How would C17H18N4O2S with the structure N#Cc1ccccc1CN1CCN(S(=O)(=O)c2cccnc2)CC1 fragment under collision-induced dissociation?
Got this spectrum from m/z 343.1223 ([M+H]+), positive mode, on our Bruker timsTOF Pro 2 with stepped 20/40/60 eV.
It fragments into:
high, above 30% of base peak: [116.050, 343.123, 159.092]
mid, 5-30%: [198.103, 143.062, 144.069, 89.039, 156.068]
